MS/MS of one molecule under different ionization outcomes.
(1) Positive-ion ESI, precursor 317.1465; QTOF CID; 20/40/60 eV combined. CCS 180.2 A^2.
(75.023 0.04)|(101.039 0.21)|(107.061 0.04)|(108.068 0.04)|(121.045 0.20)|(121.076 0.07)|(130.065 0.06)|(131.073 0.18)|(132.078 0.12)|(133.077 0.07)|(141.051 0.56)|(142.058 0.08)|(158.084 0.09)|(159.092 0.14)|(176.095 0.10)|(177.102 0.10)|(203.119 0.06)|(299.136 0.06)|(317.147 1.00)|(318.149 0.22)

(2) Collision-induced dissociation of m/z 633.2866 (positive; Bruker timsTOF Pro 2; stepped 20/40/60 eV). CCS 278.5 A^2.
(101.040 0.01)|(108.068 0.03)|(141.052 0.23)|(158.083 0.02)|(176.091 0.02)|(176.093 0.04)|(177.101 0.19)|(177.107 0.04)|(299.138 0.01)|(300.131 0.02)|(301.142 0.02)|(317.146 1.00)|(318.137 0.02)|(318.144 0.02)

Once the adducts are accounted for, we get 316.1392 from 317.1465 as [M+H]+; 316.1397 from 633.2866 as [2M+H]+.
Molecular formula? C18H18F2N2O
Can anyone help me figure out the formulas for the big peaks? from the [M+H]+ precursor, 159.092 C10H11N2+; 141.051 C8H7F2+; 131.073 C9H9N+; 121.045 C8H6F+; 101.039 C8H5+
Top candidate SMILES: CC(Nc1ccc2c(c1)CCCC(=O)N2)c1ccc(F)cc1F
Structure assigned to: 7-{[1-(2,4-difluorophenyl)ethyl]amino}-2,3,4,5-tetrahydro-1H-1-benzazepin-2-one
